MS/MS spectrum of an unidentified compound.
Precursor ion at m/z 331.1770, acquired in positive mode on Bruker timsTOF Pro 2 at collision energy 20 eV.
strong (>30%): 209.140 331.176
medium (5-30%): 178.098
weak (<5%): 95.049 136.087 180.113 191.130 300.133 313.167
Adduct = [M+H]+
Formula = C17H22N4O3
Smiles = n1(C)cc(C2CN(C(=O)CCc3ccoc3)CC2C(=O)NC)cn1
Name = (3R,4S)-1-[3-(furan-3-yl)propanoyl]-N-methyl-4-(1-methyl-1H-pyrazol-4-yl)pyrrolidine-3-carboxamide
